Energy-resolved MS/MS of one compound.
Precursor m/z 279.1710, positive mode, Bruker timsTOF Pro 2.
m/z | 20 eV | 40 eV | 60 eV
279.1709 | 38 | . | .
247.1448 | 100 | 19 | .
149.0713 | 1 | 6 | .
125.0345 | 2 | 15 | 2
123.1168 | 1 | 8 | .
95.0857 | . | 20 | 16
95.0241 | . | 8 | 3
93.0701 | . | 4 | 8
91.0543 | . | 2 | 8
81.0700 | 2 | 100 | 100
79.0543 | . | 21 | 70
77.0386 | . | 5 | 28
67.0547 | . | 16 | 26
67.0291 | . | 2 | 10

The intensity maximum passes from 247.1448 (C14H19N2O2+) at low energy to 81.0700 (C6H9+) at high energy.
adduct	[M+H]+
formula	C15H22N2O3
smiles	COCc1nocc1C(=O)N1CCCC1C1CCCC1
